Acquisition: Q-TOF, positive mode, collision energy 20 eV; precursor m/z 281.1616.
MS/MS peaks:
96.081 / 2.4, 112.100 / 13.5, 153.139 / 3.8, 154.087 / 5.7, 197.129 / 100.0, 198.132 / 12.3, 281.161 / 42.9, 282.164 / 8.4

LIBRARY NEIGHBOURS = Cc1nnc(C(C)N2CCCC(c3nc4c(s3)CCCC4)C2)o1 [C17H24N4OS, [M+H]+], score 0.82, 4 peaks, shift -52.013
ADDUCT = [M+H]+
CANDIDATE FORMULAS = C13H20N4O3 (+2.8 ppm), C11H22F2N4S (+3.6 ppm), C8H21ClN8O (+5.8 ppm), C11H17FN8 (-6.1 ppm), C13H23ClF2N2 (+9.1 ppm); 12 CHNOPSFCl formulas within 10 ppm
FORMULA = C13H20N4O3
FRAGMENTS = 197.129 C10H17N2O2+, 154.087 C8H12NO2+, 112.100 C6H12N2+
RDBE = 6
SMILES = Cc1nc(CN2CCCN(C3CCOC3=O)CC2)no1
